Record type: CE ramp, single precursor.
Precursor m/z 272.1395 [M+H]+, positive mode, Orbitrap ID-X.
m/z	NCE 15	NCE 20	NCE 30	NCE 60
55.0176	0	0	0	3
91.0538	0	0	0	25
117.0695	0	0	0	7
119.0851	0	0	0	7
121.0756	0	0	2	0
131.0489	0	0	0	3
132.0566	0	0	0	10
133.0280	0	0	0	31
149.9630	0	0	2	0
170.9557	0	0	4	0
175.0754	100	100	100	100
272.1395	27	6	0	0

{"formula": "C15H17N3O2", "smiles": "CC1(C)COc2ccc(C(=O)NCc3ccn[nH]3)cc21"}
